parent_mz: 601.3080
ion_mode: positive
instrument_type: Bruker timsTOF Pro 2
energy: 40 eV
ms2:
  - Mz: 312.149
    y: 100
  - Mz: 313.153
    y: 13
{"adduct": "[2M+Na]+", "formula": "C16H20FN3O", "fragments": "312.149 C16H20FN3NaO+", "groups": "amide, benzene ring, pyrazole, aryl fluoride", "smiles": "Cc1cc(C(=O)N(C)c2ccccc2F)nn1C(C)(C)C"}
